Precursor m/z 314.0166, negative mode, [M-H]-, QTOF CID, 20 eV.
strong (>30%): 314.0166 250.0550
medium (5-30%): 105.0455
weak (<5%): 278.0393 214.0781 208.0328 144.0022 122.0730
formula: C12H11ClFN3O2S
smiles: c1(NS(=O)(=O)c2cc(F)ccc2Cl)nc(C)cc(C)n1
